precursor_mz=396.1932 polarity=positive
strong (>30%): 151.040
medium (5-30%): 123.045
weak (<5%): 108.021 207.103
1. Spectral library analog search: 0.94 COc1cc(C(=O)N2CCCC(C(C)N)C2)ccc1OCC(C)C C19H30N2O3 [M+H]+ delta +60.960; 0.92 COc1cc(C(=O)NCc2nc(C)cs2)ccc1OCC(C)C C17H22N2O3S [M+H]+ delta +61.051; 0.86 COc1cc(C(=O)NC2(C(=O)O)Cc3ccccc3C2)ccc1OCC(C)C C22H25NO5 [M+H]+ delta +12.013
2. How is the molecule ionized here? [M+H]+
3. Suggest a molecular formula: C22H25N3O4
4. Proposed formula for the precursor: C22H26N3O4+
5. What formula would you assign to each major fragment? 207.103 C12H15O3+; 151.040 C8H7O3+; 123.045 C7H7O2+
6. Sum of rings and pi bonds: 12
7. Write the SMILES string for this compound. COc1cc(C(=O)NCc2noc(-c3ccccc3C)n2)ccc1OCC(C)C
8. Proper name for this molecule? 3-methoxy-N-{[5-(2-methylphenyl)-1,2,4-oxadiazol-3-yl]methyl}-4-(2-methylpropoxy)benzamide
9. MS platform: Bruker timsTOF Pro 2
10. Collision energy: 40 eV
11. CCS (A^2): 204.9
